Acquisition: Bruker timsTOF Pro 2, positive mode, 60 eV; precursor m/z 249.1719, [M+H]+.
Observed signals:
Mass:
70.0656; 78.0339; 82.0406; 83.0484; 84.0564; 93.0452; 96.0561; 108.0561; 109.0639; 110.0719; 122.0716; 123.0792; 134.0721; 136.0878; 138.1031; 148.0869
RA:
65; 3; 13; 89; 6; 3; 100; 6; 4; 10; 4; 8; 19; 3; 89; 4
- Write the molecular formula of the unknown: C13H20N4O
- Structure, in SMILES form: CC(=O)N1CCCC1c1nnc2n1CCCCC2
